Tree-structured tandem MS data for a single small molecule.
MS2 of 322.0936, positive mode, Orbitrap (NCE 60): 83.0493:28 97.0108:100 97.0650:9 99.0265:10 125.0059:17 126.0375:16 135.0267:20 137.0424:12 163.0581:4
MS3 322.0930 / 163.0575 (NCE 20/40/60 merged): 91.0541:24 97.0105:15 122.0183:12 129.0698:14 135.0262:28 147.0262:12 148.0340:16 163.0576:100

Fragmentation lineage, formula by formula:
C16H20NO2S2+, minus C6H9NO2S gives C10H11S+
Question: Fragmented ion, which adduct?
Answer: [M+H]+
Question: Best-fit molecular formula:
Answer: C16H19NO2S2
Question: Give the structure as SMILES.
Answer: O=C(Cc1cccs1)NCC1(c2cccs2)CCOCC1
